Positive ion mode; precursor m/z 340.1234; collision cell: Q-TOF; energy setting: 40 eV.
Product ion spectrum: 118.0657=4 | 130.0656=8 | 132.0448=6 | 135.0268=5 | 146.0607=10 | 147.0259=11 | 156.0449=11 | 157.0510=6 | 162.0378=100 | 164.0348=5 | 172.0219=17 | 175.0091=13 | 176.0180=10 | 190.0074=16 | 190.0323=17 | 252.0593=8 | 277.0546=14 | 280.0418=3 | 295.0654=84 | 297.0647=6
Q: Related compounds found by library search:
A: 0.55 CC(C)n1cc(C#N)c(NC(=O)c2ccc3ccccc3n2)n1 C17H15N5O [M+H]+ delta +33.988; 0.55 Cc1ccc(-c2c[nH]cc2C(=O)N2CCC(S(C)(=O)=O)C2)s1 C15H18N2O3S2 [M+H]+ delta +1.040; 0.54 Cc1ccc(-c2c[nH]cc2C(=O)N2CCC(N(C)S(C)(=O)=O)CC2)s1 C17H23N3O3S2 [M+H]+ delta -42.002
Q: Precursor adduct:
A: [M+H]+
Q: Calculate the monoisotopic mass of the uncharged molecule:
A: 339.1154
Q: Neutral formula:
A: C17H17N5OS
Q: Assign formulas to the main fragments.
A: 295.0654 C15H11N4OS+; 277.0546 C15H9N4S+; 190.0074 C8H4N3OS+; 175.0091 C7H3N4S+; 146.0607 C9H8NO+; 132.0448 C8H6NO+; 130.0656 C9H8N+; 118.0657 C8H8N+
Q: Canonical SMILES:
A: CN(C)Cc1cccc(NC(=O)c2csc(-c3cnccn3)n2)c1
Q: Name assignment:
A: N-{3-[(dimethylamino)methyl]phenyl}-2-(pyrazin-2-yl)-1,3-thiazole-4-carboxamide
